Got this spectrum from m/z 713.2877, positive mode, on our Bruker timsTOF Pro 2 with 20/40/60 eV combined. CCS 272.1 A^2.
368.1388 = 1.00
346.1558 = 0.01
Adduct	[2M+Na]+
Neutral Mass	345.1489
Formula	C18H20FN3O3
